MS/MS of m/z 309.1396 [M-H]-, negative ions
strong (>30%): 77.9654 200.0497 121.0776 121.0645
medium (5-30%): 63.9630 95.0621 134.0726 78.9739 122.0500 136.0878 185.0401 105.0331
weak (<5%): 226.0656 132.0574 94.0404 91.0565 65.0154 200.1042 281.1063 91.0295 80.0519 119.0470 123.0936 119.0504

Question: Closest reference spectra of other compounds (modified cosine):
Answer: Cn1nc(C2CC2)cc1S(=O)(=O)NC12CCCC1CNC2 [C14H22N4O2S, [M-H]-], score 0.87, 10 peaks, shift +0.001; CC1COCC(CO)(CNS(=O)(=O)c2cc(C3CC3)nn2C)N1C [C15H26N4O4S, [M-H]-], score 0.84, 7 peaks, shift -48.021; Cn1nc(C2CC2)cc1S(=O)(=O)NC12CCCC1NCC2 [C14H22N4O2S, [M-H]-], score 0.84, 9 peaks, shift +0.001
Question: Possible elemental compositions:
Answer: C14H22N4O2S (+1.7 ppm), C14H19FN4O3 (+8.9 ppm), C12H21F3N4S (+9.6 ppm), C9H20F2N8S (-10.0 ppm); 30 CHNOPSFCl formulas within 10 ppm
Question: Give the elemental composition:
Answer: C14H22N4O2S
Question: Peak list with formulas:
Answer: 226.0656 C9H12N3O2S-; 200.0497 C7H10N3O2S-; 185.0401 C7H9N2O2S-; 121.0776 C7H9N2-; 95.0621 C5H7N2-; 78.9739 HNO2S-; 77.9654 NO2S-; 63.9630 O2S-
Question: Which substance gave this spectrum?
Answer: N-{5-azaspiro[3.4]octan-8-yl}-3-cyclopropyl-1-methyl-1H-pyrazole-5-sulfonamide
Question: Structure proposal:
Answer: Cn1nc(C2CC2)cc1S(=O)(=O)NC1CCNC12CCC2
Question: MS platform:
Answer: Bruker timsTOF Pro 2
Question: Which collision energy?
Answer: 60 eV
Question: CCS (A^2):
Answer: 175.0
